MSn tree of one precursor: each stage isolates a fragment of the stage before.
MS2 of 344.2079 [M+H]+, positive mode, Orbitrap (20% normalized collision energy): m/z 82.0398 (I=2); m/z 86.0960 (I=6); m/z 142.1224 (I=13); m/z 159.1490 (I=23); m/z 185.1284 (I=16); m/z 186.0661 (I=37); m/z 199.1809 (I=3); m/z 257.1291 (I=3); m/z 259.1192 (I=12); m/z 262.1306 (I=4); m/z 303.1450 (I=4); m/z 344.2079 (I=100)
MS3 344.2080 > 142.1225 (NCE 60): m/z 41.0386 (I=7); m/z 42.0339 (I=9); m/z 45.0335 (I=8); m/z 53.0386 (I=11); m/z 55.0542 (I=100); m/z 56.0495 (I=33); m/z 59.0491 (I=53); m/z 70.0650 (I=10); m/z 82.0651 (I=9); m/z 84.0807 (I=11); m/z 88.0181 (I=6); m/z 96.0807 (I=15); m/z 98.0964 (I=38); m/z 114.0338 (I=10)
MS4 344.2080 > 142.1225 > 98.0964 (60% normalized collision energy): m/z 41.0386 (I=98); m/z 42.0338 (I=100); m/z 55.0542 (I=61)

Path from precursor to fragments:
C18H26N5O2+ -(C10H10N4O)-> C8H16NO+ -(C2H4O)-> C6H12N+
Formula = C18H25N5O2
Smiles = COCCN1CCC(NC(=O)c2cnn(-c3ccccc3)c2N)CC1
